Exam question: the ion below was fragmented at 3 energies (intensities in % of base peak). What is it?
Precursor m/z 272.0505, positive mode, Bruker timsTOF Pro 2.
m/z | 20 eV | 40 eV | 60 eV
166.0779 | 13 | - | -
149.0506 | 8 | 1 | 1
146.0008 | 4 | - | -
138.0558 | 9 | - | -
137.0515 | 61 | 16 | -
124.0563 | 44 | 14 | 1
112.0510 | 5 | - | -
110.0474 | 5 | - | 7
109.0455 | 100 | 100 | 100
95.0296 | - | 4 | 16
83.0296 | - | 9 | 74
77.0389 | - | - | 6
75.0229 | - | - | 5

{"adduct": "[M+H]+", "formula": "C10H10FN3O3S", "smiles": "Cc1nc(NS(=O)(=O)Cc2cccc(F)c2)no1", "name": "1-(3-fluorophenyl)-N-(5-methyl-1,2,4-oxadiazol-3-yl)methanesulfonamide"}
